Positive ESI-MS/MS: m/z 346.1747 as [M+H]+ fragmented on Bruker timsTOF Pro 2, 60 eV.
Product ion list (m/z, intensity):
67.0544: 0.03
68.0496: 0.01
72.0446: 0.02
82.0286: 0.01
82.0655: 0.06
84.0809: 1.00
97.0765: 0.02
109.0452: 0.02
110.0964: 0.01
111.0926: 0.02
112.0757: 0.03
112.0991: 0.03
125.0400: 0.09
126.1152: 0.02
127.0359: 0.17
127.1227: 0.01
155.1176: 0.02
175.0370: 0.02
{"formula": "C16H22F3N3O2", "groups": "tertiary amine, urea, benzene ring, piperidine, aryl fluoride", "smiles": "CN(C)C1CCCN(C(=O)NCc2c(F)cccc2OC(F)F)C1"}
